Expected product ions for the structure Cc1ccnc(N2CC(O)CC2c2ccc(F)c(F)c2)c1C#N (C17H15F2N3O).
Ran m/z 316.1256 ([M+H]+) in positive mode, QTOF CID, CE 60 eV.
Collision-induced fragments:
117.0459 682
121.0764 519 C7H9N2+
133.0648 348 C9H9O+
143.0611 417
145.0455 352
146.0722 453
164.0440 999 C10H6F2+
170.0721 856
Ion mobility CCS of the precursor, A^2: 170.9
